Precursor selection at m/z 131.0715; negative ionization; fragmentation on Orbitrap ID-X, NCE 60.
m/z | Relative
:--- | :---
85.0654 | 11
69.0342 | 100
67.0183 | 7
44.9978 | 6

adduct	[M-H]-
formula	C6H12O3
fragments	85.0654 C5H9O-; 69.0342 C4H5O-; 67.0183 C4H3O-
neutral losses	CH2O2 (formic acid (or H2O + CO)) to 85.0654
class	Fatty Acyls / Fatty acids and conjugates
groups	carboxylic acid; alcohol
smiles	CC(C)CC(O)C(=O)O
name	(R)-2-Hydroxy-4-methylpentanoic acid
reported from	Homo sapiens, Annona muricata
